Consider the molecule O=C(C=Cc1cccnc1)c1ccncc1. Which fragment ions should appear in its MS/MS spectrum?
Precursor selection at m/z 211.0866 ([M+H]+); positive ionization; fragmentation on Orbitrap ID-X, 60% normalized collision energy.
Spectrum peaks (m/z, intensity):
mz,intensity
78.0337,10
79.0416,43
80.0494,100
96.0444,6
104.0494,43
105.0573,15
117.0573,6
132.0445,19
154.0652,8
156.0809,13
166.0654,10
167.0732,7
168.0685,12
181.0764,17
182.0842,10
183.0921,26
192.0684,6
193.0763,5
194.0842,4
211.0871,9
